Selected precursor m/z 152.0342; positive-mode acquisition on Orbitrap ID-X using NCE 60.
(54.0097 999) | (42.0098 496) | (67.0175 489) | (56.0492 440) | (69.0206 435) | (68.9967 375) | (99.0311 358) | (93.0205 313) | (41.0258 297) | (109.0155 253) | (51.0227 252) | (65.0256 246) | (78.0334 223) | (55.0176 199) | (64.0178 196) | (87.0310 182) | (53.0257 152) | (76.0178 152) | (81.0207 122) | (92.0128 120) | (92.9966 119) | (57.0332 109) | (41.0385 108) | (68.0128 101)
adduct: [M+H-H2O]+
formula: C7H7NO4
fragments: 109.0155 C5H3NO2+, 93.0205 C5H3NO+, 78.0334 C5H4N+, 65.0256 C4H3N+, 64.0178 C4H2N+
groups: carboxylic acid, methoxy, pyridine
smiles: COc1cc[nH]c(=O)c1C(=O)O
